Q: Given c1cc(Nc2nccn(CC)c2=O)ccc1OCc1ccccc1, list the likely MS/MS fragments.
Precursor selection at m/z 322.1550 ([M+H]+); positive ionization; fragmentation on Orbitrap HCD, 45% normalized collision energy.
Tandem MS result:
91.054 100
155.085 3
174.066 7
190.097 5
202.061 7
202.097 20
203.069 2
203.105 21
230.092 9
231.100 19
